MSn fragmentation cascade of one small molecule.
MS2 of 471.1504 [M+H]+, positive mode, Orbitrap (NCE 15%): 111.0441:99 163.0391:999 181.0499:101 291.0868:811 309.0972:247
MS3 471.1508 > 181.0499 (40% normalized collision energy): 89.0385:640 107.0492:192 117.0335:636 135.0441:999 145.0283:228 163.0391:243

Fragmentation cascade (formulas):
C21H27O12+ -(C12H18O8)-> C9H9O4+
FORMULA	C21H26O12
SMILES	O=C(C=Cc1ccc(O)c(O)c1)OC1C(O)C=CC(OC2OC(CO)C(O)C(O)C2O)C1O
